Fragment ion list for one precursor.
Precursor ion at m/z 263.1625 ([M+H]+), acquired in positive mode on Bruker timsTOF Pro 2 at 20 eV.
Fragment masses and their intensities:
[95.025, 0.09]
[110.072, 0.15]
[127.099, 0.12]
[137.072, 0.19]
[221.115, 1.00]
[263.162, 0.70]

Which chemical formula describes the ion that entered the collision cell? C12H19N6O+. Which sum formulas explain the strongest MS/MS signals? 221.115 C9H13N6O+, 137.072 C7H9N2O+, 110.072 C5H8N3+. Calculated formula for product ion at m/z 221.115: C9H13N6O+. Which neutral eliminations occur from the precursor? C3H6 (propene) to 221.115. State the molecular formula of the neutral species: C12H18N6O. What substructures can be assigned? amide, pyrazole. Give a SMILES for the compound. Cc1nnc(CNC(=O)c2ccnn2C(C)C)n1C.
